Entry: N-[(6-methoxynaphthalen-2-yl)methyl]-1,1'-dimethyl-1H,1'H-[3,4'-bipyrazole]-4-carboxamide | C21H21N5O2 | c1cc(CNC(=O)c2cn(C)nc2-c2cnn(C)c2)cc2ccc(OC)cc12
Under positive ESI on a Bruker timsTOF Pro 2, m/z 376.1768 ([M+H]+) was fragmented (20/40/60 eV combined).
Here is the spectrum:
128.062:22[C10H8+] 156.057:6 171.081:100[C12H11O+] 189.078:11[C9H9N4O+] 376.178:31[C21H22N5O2+]
CCS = 192.1
